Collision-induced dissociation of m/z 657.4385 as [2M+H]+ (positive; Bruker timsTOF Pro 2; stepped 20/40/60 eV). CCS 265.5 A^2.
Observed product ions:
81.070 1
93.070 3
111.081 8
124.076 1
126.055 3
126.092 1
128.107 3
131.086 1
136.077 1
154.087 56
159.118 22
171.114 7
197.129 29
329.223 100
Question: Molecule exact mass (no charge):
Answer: 328.2151
Question: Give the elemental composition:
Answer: C20H28N2O2
Question: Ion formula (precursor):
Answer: C40H57N4O4+
Question: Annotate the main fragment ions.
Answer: 329.223 C20H29N2O2+, 197.129 C10H17N2O2+, 154.087 C8H12NO2+
Question: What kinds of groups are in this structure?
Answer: urea, benzene ring, pyrrolidine
Question: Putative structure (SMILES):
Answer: Cc1cccc(C2CC2C(C)NC(=O)N2CCC3(CCOC3)C2)c1
